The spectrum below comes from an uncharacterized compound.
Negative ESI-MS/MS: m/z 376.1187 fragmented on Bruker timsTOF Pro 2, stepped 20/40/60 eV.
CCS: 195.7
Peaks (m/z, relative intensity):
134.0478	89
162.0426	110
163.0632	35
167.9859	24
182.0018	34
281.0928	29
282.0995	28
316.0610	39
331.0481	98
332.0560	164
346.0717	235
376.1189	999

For [M-H]- the neutral molecule weighs 376.1187 + 1.0073 = 377.1260.
The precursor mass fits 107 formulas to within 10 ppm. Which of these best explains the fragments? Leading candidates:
C12H17F2N7O5 +0.1 ppm, 80%
C17H20ClN5O3 +1.4 ppm, 90%
C16H20N5O4P +1.8 ppm, 90%
C15H16FN7O4 +3.2 ppm, 79%
C13H24ClF3N3O2P +3.4 ppm, 79%
Fragment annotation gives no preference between C17H20ClN5O3 and C16H20N5O4P; C17H20ClN5O3 is the formula (+1.4 ppm, RDBE 10).
Consistent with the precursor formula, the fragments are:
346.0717 C15H13ClN5O3-, loss of C2H6
332.0560 C14H11ClN5O3-, loss of C3H8
331.0481 C14H10ClN5O3-, loss of C3H9
316.0610 C14H11ClN5O2-, loss of C3H8O
163.0632 C7H7N4O-, loss of C10H12ClNO2
162.0426 C6H4N5O-, loss of C11H15ClO2
134.0478 C5H4N5-, loss of C12H15ClO3
For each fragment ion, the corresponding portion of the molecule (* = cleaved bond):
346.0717 *Oc1c(Cl)cc(CNc2cc(COC)nc3ncnn23)cc1OC
163.0632 *c1cc(COC)nc2ncnn12
162.0426 *Nc1cc(CO*)nc2ncnn12
134.0478 *Nc1cc(*)nc2ncnn12
Hence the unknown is CCOc1c(Cl)cc(CNc2cc(COC)nc3ncnn23)cc1OC, corresponding to C17H20ClN5O3.
